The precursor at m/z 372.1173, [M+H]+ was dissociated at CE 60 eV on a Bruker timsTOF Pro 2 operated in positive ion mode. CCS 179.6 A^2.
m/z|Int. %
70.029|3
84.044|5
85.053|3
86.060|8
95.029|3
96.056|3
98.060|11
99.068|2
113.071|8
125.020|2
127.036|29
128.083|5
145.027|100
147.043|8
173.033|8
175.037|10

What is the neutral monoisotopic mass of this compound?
371.1093
Deduce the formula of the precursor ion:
C16H17F3N3O4+
Major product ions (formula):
175.037 C8H6F3O+, 147.043 C7H6F3+, 145.027 C7H4F3+, 128.083 C5H10N3O+, 113.071 C5H9N2O+, 98.060 C5H8NO+, 86.060 C4H8NO+, 84.044 C4H6NO+
Ion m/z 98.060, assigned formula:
C5H8NO+
Which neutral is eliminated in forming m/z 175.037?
C8H11N3O3
What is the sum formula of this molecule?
C16H16F3N3O4
Degree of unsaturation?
9
Functional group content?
amide; benzene ring; morpholine; trifluoromethyl
Predicted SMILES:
Cc1nc(C2CN(C(=O)COc3cccc(C(F)(F)F)c3)CCO2)no1
